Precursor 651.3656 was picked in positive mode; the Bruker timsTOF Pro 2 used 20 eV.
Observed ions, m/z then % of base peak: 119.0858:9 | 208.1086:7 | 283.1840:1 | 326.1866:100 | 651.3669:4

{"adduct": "[2M+H]+", "formula": "C19H23N3O2", "fragments": "326.1866 C19H24N3O2+; 208.1086 C10H14N3O2+; 119.0858 C9H11+", "groups": "amide; urea; benzene ring", "smiles": "CCc1ccc(CNC(=O)NCc2cccc(C(=O)NC)c2)cc1"}
